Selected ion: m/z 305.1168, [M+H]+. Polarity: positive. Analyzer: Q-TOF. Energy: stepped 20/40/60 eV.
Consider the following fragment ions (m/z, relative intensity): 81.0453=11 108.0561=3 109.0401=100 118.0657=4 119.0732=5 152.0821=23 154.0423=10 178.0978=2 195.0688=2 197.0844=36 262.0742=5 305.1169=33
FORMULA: C15H17ClN4O
GROUPS: amide, aniline nitrogen, benzene ring, piperazine, imidazole, aryl chloride
SMILES: Cc1nc(C(=O)N2CCN(c3ccc(Cl)cc3)CC2)c[nH]1
